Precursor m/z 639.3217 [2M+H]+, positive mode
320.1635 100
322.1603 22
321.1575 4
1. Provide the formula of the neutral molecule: C16H22ClN5
2. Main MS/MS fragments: 320.1635 C16H23ClN5+
3. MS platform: Bruker timsTOF Pro 2
4. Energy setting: 20 eV
5. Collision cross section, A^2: 244.4
